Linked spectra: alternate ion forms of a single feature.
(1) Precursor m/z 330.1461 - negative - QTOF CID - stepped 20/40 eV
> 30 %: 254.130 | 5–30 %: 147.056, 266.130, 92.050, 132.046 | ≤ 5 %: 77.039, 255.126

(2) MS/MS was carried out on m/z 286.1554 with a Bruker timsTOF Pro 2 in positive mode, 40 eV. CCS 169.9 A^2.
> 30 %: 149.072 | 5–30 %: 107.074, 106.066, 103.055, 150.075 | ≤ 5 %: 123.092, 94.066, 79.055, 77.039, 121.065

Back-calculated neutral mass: 285.1479 from 330.1461 as [M+HCOO]-; 285.1481 from 286.1554 as [M+H]+.
- Give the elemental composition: C16H19N3O2
- Peak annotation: from the [M+H]+ precursor, 149.072 C8H9N2O+, 123.092 C7H11N2+, 107.074 C7H9N+, 106.066 C7H8N+, 103.055 C8H7+
- Predicted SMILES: Cc1ccc(CNC(=O)NC(CO)c2ccccc2)cn1
- Compound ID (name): 1-[(1S)-2-hydroxy-1-phenylethyl]-3-[(6-methylpyridin-3-yl)methyl]urea
